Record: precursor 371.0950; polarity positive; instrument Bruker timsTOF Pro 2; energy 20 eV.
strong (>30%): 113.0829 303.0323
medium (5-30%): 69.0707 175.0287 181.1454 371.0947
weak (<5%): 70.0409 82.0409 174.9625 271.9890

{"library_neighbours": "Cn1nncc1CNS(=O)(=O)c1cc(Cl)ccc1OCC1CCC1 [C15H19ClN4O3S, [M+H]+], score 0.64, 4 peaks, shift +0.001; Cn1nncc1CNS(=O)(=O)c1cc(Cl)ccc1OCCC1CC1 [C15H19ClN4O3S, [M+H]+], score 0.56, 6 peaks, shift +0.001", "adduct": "[M+H]+", "candidate_formulas": "C8H18F4N6O2S2 (+2.3 ppm), C15H19ClN4O3S (+2.9 ppm), C21H20ClO2P (-3.3 ppm), C13H23O8PS (+7.0 ppm), C11H15FN10S2 (-7.9 ppm); 152 CHNOPSFCl formulas within 10 ppm", "formula": "C15H19ClN4O3S", "smiles": "CN(Cc1nnc[nH]1)S(=O)(=O)c1cc(Cl)ccc1OCCC1CC1", "name": "5-chloro-2-(2-cyclopropylethoxy)-N-methyl-N-[(4H-1,2,4-triazol-3-yl)methyl]benzene-1-sulfonamide"}
